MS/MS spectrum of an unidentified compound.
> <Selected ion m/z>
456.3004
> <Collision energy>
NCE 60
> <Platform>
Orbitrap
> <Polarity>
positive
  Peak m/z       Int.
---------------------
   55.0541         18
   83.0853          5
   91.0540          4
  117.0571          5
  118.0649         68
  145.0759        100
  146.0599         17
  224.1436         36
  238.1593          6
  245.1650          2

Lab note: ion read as [M+H]+, so M = 456.3004 - 1.0073 = 455.2931 Da.
How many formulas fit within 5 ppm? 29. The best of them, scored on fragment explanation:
C22H41N5O3S +0.2 ppm, 84%
C20H35F2N9O -0.3 ppm, 84%
C30H37N3O -1.2 ppm, 100%
C23H34FN9 +2.2 ppm, 93%
C27H38FN3O2 -3.7 ppm, 100%
Coverage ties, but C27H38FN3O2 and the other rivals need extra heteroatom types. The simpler C30H37N3O is right (-1.2 ppm; RDBE 14).
Annotated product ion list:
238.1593 C17H20N+, loss of C13H18N2O
224.1436 C16H18N+, loss of C14H20N2O
146.0599 C9H8NO+, loss of C21H30N2
145.0759 C9H9N2+, loss of C21H29NO
118.0649 C8H8N+, loss of C22H30N2O
117.0571 C8H7N+, loss of C22H31N2O
55.0541 C4H7+, loss of C26H31N3O
Substructure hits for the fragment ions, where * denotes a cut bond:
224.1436 *CN(*)c1ccc(-c2ccc(CCC)cc2)cc1
146.0599 *C(=O)C1CC1c1ccccn1
118.0649 *C1CC1c1ccccn1
117.0571 *C1CC1c1ccccn1
Answer: (1R,2R)-2-PCCA; C30H37N3O; c1cc(-c2ccc(N(CC(N)C(C)CC)C(=O)C3CC3c3ccccn3)cc2)ccc1CCC
